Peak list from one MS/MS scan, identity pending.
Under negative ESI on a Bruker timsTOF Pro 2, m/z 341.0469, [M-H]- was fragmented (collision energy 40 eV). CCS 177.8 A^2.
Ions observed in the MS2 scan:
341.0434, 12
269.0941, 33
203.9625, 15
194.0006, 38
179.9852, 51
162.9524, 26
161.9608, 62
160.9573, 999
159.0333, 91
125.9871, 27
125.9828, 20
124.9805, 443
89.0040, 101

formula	C15H16Cl2N2O3
smiles	Cc1noc(C)c1CC(C)NC(=O)c1c(O)cc(Cl)cc1Cl
